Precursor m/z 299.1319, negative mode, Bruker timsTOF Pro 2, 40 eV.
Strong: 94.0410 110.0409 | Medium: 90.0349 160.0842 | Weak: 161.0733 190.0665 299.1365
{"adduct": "[M-H]-", "formula": "C16H17FN4O", "smiles": "O=C(Nc1cccc(F)c1)C1CCN(c2cnccn2)CC1"}
